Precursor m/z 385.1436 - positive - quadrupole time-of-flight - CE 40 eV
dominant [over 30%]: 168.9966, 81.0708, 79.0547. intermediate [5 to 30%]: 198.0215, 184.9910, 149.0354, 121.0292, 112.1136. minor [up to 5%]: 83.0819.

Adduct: [M+H]+
Neutral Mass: 384.1355
Precursor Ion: C17H25N2O6S+
Fragments: 198.0215 C8H8NO3S+, 184.9910 C7H5O4S+, 168.9966 C7H5O3S+, 121.0292 C7H5O2+, 112.1136 C7H14N+, 81.0708 C6H9+, 79.0547 C6H7+
Formula: C17H24N2O6S
Rdbe: 7
Groups: carboxylic acid; amide; methoxy; sulfonamide; benzene ring
Smiles: COC1CCC(N(C)C(=O)CNS(=O)(=O)c2ccc(C(=O)O)cc2)CC1
